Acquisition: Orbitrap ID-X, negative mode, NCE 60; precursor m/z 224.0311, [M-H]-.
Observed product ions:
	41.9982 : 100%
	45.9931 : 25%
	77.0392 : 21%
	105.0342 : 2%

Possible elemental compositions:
C8H7N3O5 (-0.9 ppm), C11H12ClNS (+2.1 ppm), C7H13FNO2PS (-2.2 ppm), C14H5F2N (-2.8 ppm); 7 CHNOPSFCl formulas within 5 ppm
Empirical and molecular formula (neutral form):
C8H7N3O5
Anything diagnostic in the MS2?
41.9982 = cyanate
Propose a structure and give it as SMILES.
Cc1c(C(N)=O)cc([N+](=O)[O-])cc1[N+](=O)[O-]
Compound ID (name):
dinitolmide
